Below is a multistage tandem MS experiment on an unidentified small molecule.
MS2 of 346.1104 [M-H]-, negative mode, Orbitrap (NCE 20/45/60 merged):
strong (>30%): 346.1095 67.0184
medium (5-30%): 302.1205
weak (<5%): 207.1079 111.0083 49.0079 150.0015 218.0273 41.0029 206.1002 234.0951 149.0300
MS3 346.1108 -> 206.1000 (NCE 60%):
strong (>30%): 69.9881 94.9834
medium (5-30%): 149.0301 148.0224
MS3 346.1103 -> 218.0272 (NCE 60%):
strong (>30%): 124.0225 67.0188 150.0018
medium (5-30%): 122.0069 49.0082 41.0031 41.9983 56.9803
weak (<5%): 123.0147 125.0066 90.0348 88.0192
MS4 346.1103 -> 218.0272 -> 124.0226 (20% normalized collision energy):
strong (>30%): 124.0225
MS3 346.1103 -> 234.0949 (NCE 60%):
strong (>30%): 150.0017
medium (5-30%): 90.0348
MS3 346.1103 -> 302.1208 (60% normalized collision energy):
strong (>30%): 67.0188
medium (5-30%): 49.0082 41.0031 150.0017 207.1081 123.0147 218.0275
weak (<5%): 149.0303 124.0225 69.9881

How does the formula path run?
C18H20NO4S- -(C6H4O4)-> C12H16NS-
C18H20NO4S- -(C7H12O2)-> C11H8NO2S- -(C5H2O2)-> C6H6NS-
C18H20NO4S- -(C5H4O3)-> C13H16NOS-
C18H20NO4S- -(CO2)-> C17H20NO2S-
{"formula": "C18H21NO4S", "smiles": "CC(C)(C)C1CCc2c(sc(NC(=O)c3ccco3)c2C(=O)O)C1", "name": "CaCCinh-A01"}
